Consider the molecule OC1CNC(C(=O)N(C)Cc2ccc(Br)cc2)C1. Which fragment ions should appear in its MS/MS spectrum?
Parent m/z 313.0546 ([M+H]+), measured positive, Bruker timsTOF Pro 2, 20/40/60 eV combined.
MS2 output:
68.051;7  86.061;83  89.040;5  90.048;8  168.965;100  200.007;49  254.018;17  313.055;53
Collision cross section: 168.8
